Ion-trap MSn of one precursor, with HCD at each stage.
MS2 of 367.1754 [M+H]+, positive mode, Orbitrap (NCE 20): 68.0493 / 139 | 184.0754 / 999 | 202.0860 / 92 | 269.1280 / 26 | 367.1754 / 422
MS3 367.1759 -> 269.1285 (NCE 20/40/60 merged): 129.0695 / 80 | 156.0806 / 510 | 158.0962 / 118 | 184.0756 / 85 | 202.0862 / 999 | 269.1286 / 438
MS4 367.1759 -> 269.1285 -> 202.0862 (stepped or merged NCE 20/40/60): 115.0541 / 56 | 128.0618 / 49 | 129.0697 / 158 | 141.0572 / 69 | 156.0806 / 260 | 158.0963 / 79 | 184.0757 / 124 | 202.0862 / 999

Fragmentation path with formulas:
C20H23N4O3+ -(C4H6N2O)-> C16H17N2O2+
Formula: C20H22N4O3
Smiles: CCc1nnc(C2CC(O)CN2C(=O)c2cc3ccc(C)cc3nc2C)o1
